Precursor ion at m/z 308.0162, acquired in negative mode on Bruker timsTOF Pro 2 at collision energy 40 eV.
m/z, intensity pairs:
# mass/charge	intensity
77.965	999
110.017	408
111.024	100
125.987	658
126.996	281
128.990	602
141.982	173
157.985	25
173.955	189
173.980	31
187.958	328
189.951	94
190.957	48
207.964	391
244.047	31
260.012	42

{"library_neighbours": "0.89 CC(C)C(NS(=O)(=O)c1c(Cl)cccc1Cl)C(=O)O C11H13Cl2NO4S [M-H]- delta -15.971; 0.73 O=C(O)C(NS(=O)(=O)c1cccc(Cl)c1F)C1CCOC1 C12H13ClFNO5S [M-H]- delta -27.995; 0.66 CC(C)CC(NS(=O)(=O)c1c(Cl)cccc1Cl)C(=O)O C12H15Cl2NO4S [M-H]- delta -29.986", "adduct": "[M-H]-", "formula": "C11H13ClFNO4S", "smiles": "CC(C)C(NS(=O)(=O)c1c(F)cccc1Cl)C(=O)O"}
